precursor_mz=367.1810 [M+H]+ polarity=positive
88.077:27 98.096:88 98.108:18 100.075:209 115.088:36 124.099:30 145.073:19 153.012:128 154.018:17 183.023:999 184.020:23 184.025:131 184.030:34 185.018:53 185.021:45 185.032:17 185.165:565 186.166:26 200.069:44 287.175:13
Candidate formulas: C17H26N4O3S (+3.2 ppm), C19H24F2N2O3 (-4.8 ppm), C11H26ClF3N6O2 (-5.6 ppm), C12H24F2N8OS (-6.7 ppm), C14H27F5N2OS (-7.4 ppm); 61 CHNOPSFCl formulas within 10 ppm. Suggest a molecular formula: C17H26N4O3S. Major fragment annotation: 185.165 C10H21N2O+; 153.012 C6H5N2OS+; 100.075 C5H10NO+. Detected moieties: tertiary amine, urea, piperidine, morpholine, thiazole. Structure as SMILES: O=C(Nc1nc2c(s1)COCC2)N1CCCC(CN2CCOCC2)C1. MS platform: Bruker timsTOF Pro 2. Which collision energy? 40 eV. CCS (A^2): 186.4.
